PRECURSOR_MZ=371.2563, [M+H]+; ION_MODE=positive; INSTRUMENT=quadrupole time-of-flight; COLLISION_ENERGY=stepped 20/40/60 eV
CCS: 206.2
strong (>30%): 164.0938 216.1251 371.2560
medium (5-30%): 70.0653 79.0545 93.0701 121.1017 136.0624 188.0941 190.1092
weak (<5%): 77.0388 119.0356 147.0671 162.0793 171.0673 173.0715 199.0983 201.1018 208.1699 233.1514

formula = C20H30N6O
groups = amide; aniline nitrogen; imidazole; pyrimidine
smiles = C(CCC(=O)NC1CC(Nc2ncnc3c2ncn3CC)C1)C1CCCC1
